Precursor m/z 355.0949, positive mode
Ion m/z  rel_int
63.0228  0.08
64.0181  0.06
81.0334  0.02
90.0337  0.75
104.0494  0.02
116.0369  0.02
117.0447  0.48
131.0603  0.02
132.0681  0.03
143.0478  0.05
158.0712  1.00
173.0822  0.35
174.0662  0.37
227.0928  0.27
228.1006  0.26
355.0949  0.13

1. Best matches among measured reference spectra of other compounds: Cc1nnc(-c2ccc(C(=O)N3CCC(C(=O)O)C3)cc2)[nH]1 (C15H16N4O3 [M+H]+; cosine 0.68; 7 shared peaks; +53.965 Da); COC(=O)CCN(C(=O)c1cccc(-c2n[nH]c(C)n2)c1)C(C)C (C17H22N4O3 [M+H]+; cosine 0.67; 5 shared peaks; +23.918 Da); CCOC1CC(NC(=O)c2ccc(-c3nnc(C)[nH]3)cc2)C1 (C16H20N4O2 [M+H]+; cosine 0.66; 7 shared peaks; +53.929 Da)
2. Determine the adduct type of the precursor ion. [M+H]+
3. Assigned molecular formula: C18H15ClN4O2
4. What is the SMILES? CC(Oc1cccc(Cl)c1)c1nc(-c2ccc3ncn(C)c3c2)no1
5. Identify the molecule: 6-{5-[1-(3-CHLOROPHENOXY)ETHYL]-1,2,4-OXADIAZOL-3-YL}-1-METHYL-1H-1,3-BENZODIAZOLE
6. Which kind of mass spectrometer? Orbitrap ID-X, MSn scans merged into one pseudo-MS2
7. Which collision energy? merged NCE 20/30/40/60
